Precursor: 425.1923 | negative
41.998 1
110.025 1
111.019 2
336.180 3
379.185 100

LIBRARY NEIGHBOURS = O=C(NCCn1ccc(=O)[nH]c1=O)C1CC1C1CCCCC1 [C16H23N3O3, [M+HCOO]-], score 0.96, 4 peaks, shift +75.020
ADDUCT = [M+HCOO]-
CANDIDATE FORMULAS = C13H29FN8S2 (+0.1 ppm), C19H28N2O6 (-1.7 ppm), C20H32N2OS2 (-4.0 ppm), C23H28N2OS (+4.9 ppm); 29 CHNOPSFCl formulas within 5 ppm
FORMULA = C19H28N2O6
PRECURSOR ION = C20H29N2O8-
FRAGMENTS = 336.180 C18H26NO5-
RDBE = 7
CLASS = Nucleosides, nucleotides, and analogues > Pyrimidine nucleosides
SMILES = CC(C)=CCCC(C)=CCOCC1OC(n2ccc(=O)[nH]c2=O)C(O)C1O
NAME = Simamycin
INSTRUMENT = Orbitrap ID-X
COLLISION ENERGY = NCE 15%
